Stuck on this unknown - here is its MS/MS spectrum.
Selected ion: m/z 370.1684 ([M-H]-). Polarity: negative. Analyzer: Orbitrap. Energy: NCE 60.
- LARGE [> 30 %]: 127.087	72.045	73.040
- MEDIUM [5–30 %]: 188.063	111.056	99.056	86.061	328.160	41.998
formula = C19H22FN5O2
groups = amide; aniline nitrogen; benzene ring; piperidine; aryl fluoride
smiles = CC(=O)NCC(=O)NC1CCN(c2ccc(-c3cccc(F)c3)nn2)CC1
